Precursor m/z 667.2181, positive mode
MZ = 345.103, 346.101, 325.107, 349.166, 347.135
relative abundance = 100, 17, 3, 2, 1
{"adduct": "[2M+Na]+", "formula": "C16H16F2N2O3", "instrument": "Bruker timsTOF Pro 2", "collision_energy": "20/40 eV combined", "ccs": "241.2"}
